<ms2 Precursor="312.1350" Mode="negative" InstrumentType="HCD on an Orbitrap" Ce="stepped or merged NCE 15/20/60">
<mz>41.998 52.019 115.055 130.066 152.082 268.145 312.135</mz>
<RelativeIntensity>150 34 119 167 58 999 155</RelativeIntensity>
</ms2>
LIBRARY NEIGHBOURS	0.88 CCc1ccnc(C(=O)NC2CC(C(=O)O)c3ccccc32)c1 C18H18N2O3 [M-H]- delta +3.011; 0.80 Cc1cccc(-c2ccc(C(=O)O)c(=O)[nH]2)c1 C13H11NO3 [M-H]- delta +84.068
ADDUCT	[M-H]-
FORMULA	C17H19N3O3
FRAGMENTS	268.145 C16H18N3O-; 152.082 C7H10N3O-; 130.066 C9H8N-; 115.055 C9H7-; 52.019 C3H2N-; 41.998 CNO-
SMILES	C1(NC(=O)Cc2ccn(CC)n2)CC(C(=O)O)c2ccccc21
